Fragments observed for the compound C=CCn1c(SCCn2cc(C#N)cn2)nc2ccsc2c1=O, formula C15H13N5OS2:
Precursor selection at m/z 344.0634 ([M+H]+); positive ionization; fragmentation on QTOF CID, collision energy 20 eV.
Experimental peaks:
251.031/100.0 C11H11N2OS2+;
344.064/42.2 C15H14N5OS2+;
211.000/20.3 C8H7N2OS2+;
253.027/10.0;
223.000/6.2 C9H7N2OS2+;
120.056/6.0 C6H6N3+;
191.027/4.0 C9H7N2OS+
Ion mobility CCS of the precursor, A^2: 178.6
